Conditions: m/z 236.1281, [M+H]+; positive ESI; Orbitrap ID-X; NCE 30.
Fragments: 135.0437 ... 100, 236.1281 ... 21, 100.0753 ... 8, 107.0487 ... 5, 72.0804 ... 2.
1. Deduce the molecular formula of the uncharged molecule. C13H17NO3
2. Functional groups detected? carboxylic acid; tertiary amine; benzene ring; morpholine
3. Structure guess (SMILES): CC1CN(Cc2ccc(C(=O)O)cc2)CCO1
